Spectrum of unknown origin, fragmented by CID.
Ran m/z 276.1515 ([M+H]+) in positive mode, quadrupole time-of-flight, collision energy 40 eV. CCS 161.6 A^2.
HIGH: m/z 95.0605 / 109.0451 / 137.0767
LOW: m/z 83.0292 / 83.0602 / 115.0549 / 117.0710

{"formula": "C15H18FN3O", "smiles": "Cn1ccnc1CNC(=O)C(C)(C)c1ccccc1F"}
